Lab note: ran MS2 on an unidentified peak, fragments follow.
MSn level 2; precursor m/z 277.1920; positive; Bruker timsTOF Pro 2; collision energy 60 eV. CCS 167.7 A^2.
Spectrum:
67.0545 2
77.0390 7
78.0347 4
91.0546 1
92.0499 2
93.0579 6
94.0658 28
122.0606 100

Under [M+H]+, neutral M equals 277.1920 - 1.0073 = 276.1847 Da.
9 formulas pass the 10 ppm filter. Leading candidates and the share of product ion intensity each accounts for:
C13H25FN2O3 -0.7 ppm, 93%
C9H24N8S +0.9 ppm, 90%
C16H24N2O2 +3.4 ppm, 100%
C11H25ClN6 +6.5 ppm, 68%
C9H21FN8O +9.0 ppm, 26%
Most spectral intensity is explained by C16H24N2O2; it sits at +3.4 ppm with RDBE 6.
Interpretation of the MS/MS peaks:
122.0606 C7H8NO+, loss of C9H17NO
94.0658 C6H8N+, loss of C10H17NO2
93.0579 C6H7N+, loss of C10H18NO2
78.0347 C5H4N+, loss of C11H21NO2
77.0390 C6H5+, loss of C10H20N2O2
Fragment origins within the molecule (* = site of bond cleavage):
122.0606 *C(=O)c1ccc(C)n1C
94.0658 *c1ccc(C)n1C
93.0579 *c1ccc(C)n1C
The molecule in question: 1-(1,5-dimethyl-1H-pyrrole-2-carbonyl)-4-(oxolan-2-yl)piperidine (C16H24N2O2), SMILES Cc1ccc(C(=O)N2CCC(C3CCCO3)CC2)n1C.
The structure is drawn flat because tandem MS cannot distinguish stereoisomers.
